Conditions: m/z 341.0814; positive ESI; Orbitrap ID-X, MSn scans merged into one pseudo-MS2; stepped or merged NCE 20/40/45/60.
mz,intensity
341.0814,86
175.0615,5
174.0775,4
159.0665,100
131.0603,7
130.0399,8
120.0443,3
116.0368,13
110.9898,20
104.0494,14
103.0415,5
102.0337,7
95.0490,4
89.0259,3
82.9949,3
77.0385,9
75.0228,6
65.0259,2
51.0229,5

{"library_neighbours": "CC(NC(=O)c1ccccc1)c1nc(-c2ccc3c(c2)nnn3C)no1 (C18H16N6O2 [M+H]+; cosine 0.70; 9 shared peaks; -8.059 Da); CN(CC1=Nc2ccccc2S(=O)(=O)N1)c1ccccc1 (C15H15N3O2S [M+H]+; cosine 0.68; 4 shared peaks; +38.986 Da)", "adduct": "[M+H]+", "neutral_mass": "340.0742", "formula": "C15H12N6O2S", "fragments": "116.0368 C7H4N2+, 110.9898 C5H3OS+, 77.0385 C6H5+", "diagnostic_ions": "77.0385 = phenyl", "smiles": "c1ccsc1C(=O)NCc1nc(-c2ccc3nnn(C)c3c2)no1"}
